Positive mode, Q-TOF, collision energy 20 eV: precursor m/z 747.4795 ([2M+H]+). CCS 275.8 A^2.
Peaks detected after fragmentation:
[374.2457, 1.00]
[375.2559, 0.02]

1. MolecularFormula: C21H31N3O3
2. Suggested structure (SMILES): COC1(CC(=O)Nc2ccc(C)c(NC(=O)CN3CCCCC3)c2)CCC1
3. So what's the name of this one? 2-(1-methoxycyclobutyl)-N-{4-methyl-3-[2-(piperidin-1-yl)acetamido]phenyl}acetamide
